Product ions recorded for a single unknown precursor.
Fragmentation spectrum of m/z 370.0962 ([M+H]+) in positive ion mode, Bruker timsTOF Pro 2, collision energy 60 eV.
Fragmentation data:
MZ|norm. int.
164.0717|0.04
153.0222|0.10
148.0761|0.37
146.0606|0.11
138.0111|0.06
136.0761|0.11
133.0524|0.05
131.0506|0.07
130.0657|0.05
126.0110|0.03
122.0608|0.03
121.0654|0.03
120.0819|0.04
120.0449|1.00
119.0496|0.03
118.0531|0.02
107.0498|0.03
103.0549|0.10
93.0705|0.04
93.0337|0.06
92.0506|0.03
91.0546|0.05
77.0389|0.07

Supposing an [M+H]+ ion, M works out to 370.0962 - 1.0073 = 369.0889 Da.
Elemental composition C19H16ClN3O3 (+2.5 ppm, RDBE 13), picked from 130 formulas within 10 ppm.
Reading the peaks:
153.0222 C7H6ClN2+, loss of C12H11NO3
148.0761 C9H10NO+, loss of C10H7ClN2O2
146.0606 C9H8NO+, loss of C10H9ClN2O2
136.0761 C8H10NO+, loss of C11H7ClN2O2
131.0506 C9H7O+, loss of C10H10ClN3O2
120.0449 C7H6NO+, loss of C12H11ClN2O2
103.0549 C8H7+, loss of C11H10ClN3O3
93.0337 C6H5O+, loss of C13H12ClN3O2
77.0389 C6H5+, loss of C13H12ClN3O3; phenyl
Possible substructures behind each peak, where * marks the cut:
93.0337 *Oc1ccccc1*
Pretty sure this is 4-{2-[3-(2-chlorophenyl)-1,2,4-oxadiazol-5-yl]ethyl}-2-methyl-3,4-dihydro-2H-1,4-benzoxazin-3-one, C19H16ClN3O3, SMILES c12ccccc1N(CCc1nc(-c3ccccc3Cl)no1)C(=O)C(C)O2.
